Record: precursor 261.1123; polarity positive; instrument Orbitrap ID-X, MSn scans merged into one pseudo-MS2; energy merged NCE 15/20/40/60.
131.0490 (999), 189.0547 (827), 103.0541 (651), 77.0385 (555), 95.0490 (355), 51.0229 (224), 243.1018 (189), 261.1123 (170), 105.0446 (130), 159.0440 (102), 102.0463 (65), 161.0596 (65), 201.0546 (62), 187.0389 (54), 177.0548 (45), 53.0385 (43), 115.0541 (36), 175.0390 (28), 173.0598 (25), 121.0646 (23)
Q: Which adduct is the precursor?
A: [M+H-H2O]+
Q: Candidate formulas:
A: C15H18O5 (+0.6 ppm), C13H20F2O2S (+1.4 ppm), C16H22S2 (-2.5 ppm), C12H19FO6 (-3.5 ppm), C10H19ClN4O3 (+3.7 ppm); 11 CHNOPSFCl formulas within 5 ppm
Q: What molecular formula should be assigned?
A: C15H18O5
Q: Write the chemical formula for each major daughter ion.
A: 189.0547 C11H9O3+; 131.0490 C9H7O+; 103.0541 C8H7+
Q: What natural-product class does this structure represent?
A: Shikimates and Phenylpropanoids; Coumarins; Simple coumarins
Q: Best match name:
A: Meranzin
Q: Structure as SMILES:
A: COc1ccc2ccc(=O)oc2c1CC(O)C(C)(C)O
Q: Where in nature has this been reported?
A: Murraya paniculata, Phebalium tuberculosum, Murraya gleniei, Phebalium filifolium and others
